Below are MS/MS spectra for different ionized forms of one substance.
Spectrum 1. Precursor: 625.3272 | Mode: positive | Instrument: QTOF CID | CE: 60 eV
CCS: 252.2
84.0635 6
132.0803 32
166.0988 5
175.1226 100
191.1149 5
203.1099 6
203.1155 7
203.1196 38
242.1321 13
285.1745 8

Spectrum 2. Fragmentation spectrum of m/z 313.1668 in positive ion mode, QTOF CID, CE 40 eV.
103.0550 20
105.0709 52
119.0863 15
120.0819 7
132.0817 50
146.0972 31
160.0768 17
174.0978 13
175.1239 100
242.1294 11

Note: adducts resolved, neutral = 312.1600 from 625.3272 as [2M+H]+, 312.1595 from 313.1668 as [M+H]+.
Q: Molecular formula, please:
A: C17H20N4O2
Q: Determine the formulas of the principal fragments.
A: from the [2M+H]+ precursor, 285.1745 C16H21N4O+, 242.1321 C14H16N3O+, 203.1196 C12H15N2O+, 175.1226 C11H15N2+, 132.0803 C9H10N+
Q: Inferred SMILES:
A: Cc1ccccc1C1C(=O)NCCN1Cc1noc(C2CC2)n1
